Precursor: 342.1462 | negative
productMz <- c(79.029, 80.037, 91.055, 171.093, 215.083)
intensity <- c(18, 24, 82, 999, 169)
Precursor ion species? [M-H]-
Molecular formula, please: C18H21N3O4
Give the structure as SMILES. Cc1c(C(=O)N2CCOC(CC(=O)O)C2)cnn1Cc1ccccc1
MS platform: Bruker timsTOF Pro 2
Energy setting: 40 eV
CCS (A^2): 191.1
